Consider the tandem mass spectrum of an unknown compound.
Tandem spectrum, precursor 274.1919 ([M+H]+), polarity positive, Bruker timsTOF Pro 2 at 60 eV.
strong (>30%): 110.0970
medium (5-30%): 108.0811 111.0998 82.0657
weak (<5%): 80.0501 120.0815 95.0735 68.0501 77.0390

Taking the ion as [M+H]+, the neutral mass is 274.1919 - 1.0073 = 273.1846 Da.
Considering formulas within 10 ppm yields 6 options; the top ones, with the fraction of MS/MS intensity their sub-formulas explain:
C16H23N3O +1.9 ppm, 95%
C13H24FN3O2 -2.3 ppm, 93%
C9H20FN9 +7.5 ppm, 95%
Same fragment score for C16H23N3O and C9H20FN9; reported formula C16H23N3O (error +1.9 ppm, RDBE 7).
Assign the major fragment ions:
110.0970 C7H12N+, loss of C9H12N2O
108.0811 C7H10N+, loss of C9H14N2O
82.0657 C5H8N+, loss of C11H16N2O
Parts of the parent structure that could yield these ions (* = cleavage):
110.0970 *C12CCCN1CCC2
Answer: C16H23N3O, c1ccnc(CCNC(=O)C23CCCN2CCC3)c1C
